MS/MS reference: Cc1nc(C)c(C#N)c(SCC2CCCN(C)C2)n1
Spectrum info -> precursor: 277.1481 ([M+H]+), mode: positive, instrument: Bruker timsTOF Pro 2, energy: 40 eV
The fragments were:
m/e,Relative intensity,ion
82.066,6,C5H8N+
84.081,20,C5H10N+
96.081,5,C6H10N+
97.089,13,C6H11N+
98.097,6,C6H12N+
110.097,15,C7H12N+
112.113,100,C7H14N+
144.084,10,C7H14NS+
Collision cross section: 165.9
